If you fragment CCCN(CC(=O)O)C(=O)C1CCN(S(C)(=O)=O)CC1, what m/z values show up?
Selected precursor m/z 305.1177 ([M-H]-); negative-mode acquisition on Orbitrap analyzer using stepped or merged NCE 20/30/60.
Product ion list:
63.962   47 / 78.985   100 / 93.996   52 / 96.045   2 / 116.071   46 / 120.012   12 / 154.123   12 / 162.059   2 / 188.038   13 / 261.127   49 / 305.117   94
